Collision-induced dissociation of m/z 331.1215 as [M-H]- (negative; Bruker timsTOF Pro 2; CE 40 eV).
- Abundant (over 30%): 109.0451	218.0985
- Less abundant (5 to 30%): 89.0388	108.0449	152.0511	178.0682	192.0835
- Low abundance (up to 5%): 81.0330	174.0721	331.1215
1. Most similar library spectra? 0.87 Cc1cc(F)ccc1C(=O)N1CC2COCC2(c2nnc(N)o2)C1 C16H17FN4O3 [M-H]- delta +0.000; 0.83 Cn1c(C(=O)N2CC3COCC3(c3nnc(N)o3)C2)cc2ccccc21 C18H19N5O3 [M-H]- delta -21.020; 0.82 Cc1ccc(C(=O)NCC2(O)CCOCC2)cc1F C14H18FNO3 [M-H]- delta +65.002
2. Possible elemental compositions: C16H17FN4O3 (+0.9 ppm), C14H22FN2O4P (-4.1 ppm), C11H23F3N4S2 (-8.6 ppm); 66 CHNOPSFCl formulas within 10 ppm
3. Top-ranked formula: C16H17FN4O3
4. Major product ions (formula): 218.0985 C13H13FNO-, 178.0682 C10H9FNO-, 109.0451 C7H6F-, 108.0449 C6H6NO-, 89.0388 C7H5-
5. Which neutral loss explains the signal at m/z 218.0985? C3H3N3O2
6. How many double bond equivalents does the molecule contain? 10
7. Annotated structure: Cc1c(F)cccc1C(=O)N1CC2COCC2(c2nnc(N)o2)C1
